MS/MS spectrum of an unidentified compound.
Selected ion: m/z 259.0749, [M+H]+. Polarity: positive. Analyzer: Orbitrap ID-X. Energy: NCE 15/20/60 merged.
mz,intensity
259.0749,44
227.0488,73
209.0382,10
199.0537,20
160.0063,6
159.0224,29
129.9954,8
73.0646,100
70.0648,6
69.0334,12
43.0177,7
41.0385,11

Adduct [M+H]+ -> M = 259.0749 - 1.0073 = 258.0676 Da
Within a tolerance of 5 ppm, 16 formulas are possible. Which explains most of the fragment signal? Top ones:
C8H8F2N6O2 -0.2 ppm, 94%
C10H14N2O4S +0.8 ppm, 97%
C10H11F5O2 -1.2 ppm, 79%
C8H16F2N2OS2 +1.6 ppm, 76%
C9H16ClFO5 +2.3 ppm, 85%
Chosen: C10H14N2O4S. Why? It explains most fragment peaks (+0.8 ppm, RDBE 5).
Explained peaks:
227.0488 C9H11N2O3S+, loss of methanol (CH4O)
209.0382 C9H9N2O2S+, loss of CH6O2
199.0537 C8H11N2O2S+, loss of C2H4O2
159.0224 C5H7N2O2S+, loss of C5H8O2
73.0646 C4H9O+, loss of C6H6N2O3S
69.0334 C4H5O+, loss of C6H10N2O3S
41.0385 C3H5+, loss of C7H10N2O4S
Pieces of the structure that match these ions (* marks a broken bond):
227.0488 *C(C)(C)C(=O)NCc1nc(C(=O)O)cs1
209.0382 *C(=O)c1csc(CNC(=O)C(*)(C)C)n1
159.0224 *NCc1nc(C(=O)O)cs1
73.0646 *C(C)(C)OC
We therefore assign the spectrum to O=C(O)c1csc(CNC(=O)C(C)(C)OC)n1, a compound of formula C10H14N2O4S.
